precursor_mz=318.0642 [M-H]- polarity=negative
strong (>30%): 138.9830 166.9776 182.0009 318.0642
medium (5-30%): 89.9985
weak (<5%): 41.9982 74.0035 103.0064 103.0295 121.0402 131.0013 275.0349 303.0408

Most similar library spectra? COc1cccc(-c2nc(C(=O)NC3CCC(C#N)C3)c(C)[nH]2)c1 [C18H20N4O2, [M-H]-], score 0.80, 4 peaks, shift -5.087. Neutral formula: C15H14ClN3O3. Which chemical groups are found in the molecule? amide, methoxy, benzene ring, pyridine, aryl chloride. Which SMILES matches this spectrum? COc1cc(Cl)c(C=NNC(=O)c2ccncc2)cc1OC. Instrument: Orbitrap ID-X, MSn scans merged into one pseudo-MS2. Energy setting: merged NCE 20/30/40/60.
